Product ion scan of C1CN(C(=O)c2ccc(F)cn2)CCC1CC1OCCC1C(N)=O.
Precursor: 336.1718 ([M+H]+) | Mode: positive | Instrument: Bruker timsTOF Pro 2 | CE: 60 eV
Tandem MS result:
- [76.0188,8]
- [77.0395,3]
- [91.0549,4]
- [96.0252,100] = C5H3FN+
- [105.0704,3] = C8H9+
- [114.0354,3]
- [124.0200,14] = C6H3FNO+
